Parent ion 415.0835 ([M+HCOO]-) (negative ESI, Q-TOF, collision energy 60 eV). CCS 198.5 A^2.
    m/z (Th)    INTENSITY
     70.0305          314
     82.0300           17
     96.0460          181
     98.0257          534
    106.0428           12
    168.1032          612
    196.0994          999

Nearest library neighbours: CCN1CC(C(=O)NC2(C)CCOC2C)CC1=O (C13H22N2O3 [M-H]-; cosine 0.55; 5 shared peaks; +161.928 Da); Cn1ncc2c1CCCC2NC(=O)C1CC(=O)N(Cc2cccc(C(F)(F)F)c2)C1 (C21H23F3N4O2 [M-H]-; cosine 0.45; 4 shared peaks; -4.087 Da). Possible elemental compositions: C17H20Cl2N2O3 (+0.5 ppm), C11H15ClN10OS (+3.6 ppm), C16H14F4N4S (-6.0 ppm), C18H12F2N4O3 (-6.6 ppm), C16H16F6OS (+7.3 ppm); 159 CHNOPSFCl formulas within 10 ppm. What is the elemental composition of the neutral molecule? C17H20Cl2N2O3. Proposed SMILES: CC(NC(=O)C1CC(=O)N(c2cc(Cl)cc(Cl)c2)C1)C1CCCO1. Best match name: 1-(3,5-dichlorophenyl)-5-oxo-N-[1-(oxolan-2-yl)ethyl]pyrrolidine-3-carboxamide.
